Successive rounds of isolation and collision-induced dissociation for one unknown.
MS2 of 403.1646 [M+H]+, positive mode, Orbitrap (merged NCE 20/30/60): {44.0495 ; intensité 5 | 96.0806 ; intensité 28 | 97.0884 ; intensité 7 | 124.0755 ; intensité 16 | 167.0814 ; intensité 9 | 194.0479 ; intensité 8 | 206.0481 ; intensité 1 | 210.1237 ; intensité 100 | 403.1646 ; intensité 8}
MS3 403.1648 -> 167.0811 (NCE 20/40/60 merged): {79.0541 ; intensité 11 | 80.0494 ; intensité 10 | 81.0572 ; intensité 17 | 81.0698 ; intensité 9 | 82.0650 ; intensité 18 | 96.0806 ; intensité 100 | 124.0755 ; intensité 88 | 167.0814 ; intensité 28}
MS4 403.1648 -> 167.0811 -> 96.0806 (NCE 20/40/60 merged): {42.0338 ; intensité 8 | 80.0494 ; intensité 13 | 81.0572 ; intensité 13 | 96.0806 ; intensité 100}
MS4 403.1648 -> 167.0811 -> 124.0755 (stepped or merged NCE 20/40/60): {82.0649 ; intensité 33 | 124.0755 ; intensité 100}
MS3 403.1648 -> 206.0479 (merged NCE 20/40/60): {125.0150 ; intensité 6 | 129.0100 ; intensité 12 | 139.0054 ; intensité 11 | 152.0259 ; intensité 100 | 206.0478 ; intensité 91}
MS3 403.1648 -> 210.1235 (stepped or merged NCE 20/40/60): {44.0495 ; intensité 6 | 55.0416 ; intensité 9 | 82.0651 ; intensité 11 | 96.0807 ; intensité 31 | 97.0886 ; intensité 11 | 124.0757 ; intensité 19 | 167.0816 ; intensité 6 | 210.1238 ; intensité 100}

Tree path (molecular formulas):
C19H24ClN6O2+ -(C11H13ClN4)-> C8H11N2O2+ -(C2HNO2)-> C6H10N+
C19H24ClN6O2+ -(C11H13ClN4)-> C8H11N2O2+ -(CHNO)-> C7H10NO+
C19H24ClN6O2+ -(C9H15N3O2)-> C10H9ClN3+
C19H24ClN6O2+ -(C9H8ClN3)-> C10H16N3O2+
Molecular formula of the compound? C19H23ClN6O2
What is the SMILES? n1nc(CN2CCC(C3(C)NC(=O)NC3=O)CC2)n(C)c1-c1ccc(Cl)cc1
